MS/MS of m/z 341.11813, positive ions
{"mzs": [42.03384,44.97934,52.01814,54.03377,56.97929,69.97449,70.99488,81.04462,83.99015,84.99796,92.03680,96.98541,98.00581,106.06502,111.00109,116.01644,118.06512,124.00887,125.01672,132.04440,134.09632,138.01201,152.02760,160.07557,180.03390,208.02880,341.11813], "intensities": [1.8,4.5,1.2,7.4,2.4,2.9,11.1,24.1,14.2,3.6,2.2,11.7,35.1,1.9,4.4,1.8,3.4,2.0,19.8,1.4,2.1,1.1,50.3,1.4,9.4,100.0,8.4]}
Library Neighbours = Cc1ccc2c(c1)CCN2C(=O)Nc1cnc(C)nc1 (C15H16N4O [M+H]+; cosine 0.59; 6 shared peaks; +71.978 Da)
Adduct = [M+H]+
Candidate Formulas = C16H16N6OS (+0.7 ppm), C17H18F2O5 (-4.0 ppm), C15H20N2O5S (+4.6 ppm); 42 CHNOPSFCl formulas within 5 ppm
Formula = C16H16N6OS
Fragments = 208.02880 C7H6N5OS+, 180.03390 C6H6N5S+, 118.06512 C8H8N+, 98.00581 C4H4NS+, 84.99796 C3H3NS+, 83.99015 C3H2NS+, 54.03377 C3H4N+, 44.97934 CHS+
Smiles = c12ccccc1N(C(=O)CSc1ncnc3c1nnn3C)CCC2
Instrument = Orbitrap ID-X, MSn scans merged into one pseudo-MS2
Collision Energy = NCE 15/20/40/60 merged
